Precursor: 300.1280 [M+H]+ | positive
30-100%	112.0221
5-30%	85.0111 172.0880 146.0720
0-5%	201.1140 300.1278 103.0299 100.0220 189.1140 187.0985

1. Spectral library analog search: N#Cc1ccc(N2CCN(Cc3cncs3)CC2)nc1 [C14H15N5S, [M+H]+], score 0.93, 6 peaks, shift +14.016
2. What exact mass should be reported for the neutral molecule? 299.1205
3. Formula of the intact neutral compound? C15H17N5S
4. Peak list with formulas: 201.1140 C11H13N4+, 172.0880 C10H10N3+, 146.0720 C8H8N3+, 112.0221 C5H6NS+, 103.0299 C6H3N2+
5. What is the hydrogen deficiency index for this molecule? 10
6. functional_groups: tertiary amine; nitrile; pyridine; piperazine; thiazole
7. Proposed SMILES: Cc1ncsc1CN1CCN(c2ccc(C#N)cn2)CC1
8. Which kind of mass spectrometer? Bruker timsTOF Pro 2
9. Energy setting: 20/40/60 eV combined
10. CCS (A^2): 176.9
